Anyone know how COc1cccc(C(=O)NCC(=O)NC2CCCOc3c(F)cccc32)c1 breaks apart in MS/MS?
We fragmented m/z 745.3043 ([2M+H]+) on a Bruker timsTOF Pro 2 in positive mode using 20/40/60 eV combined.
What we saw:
peak_list = [
    (165.0716, 100, "C10H10FO+"),
    (373.1554, 84, "C20H22FN2O4+"),
    (192.0662, 43),
    (135.0446, 24),
    (182.0977, 20, "C10H13FNO+"),
    (209.0928, 15),
    (164.0728, 6)
]
Ion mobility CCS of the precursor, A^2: 260.8
